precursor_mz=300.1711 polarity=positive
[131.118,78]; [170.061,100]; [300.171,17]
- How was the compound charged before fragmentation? [M+H]+
- Neutral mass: 299.1634
- Candidate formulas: C17H21N3O2 (+1.5 ppm), C11H23F2N3O4 (-6.1 ppm), C10H26N3O5P (+9.4 ppm); 23 CHNOPSFCl formulas within 10 ppm
- Best-fit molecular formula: C17H21N3O2
- What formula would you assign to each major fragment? 170.061 C11H8NO+; 131.118 C6H15N2O+
- Write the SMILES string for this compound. CN(C)C1CN(C(=O)c2c[nH]cc2-c2ccccc2)CC1O
- Instrument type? Bruker timsTOF Pro 2
- CE: 20 eV
- CCS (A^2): 167.0
